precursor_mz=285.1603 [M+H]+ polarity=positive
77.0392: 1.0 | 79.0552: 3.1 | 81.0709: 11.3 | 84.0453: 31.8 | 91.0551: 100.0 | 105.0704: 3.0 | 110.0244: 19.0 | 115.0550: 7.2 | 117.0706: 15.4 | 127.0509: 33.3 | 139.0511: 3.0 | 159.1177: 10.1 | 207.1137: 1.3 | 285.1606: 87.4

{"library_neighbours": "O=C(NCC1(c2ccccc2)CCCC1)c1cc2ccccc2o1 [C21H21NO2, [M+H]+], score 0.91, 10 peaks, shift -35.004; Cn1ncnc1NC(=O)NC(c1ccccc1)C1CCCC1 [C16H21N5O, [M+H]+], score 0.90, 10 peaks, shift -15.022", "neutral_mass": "284.1525", "formula": "C17H20N2O2", "smiles": "Cc1cnc(C(=O)NCC2CCCC2c2ccccc2)o1", "instrument": "Bruker timsTOF Pro 2", "collision_energy": "20/40/60 eV combined", "ccs": "163.6"}
